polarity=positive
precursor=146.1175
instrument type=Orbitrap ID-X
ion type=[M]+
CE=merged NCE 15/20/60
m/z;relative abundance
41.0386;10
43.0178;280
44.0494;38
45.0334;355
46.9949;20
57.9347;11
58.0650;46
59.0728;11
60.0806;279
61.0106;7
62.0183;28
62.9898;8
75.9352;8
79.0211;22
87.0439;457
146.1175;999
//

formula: C7H16NO2+
precursor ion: C7H16NO2+
fragments: 87.0439 C4H7O2+; 60.0806 C3H10N+; 58.0650 C3H8N+; 45.0334 C2H5O+; 43.0178 C2H3O+
class: Lipids and lipid-like molecules > Fatty Acyls > Fatty acids and conjugates
name: Gamma-Butyrobetaine
smiles: C[N+](C)(C)CCCC(=O)O
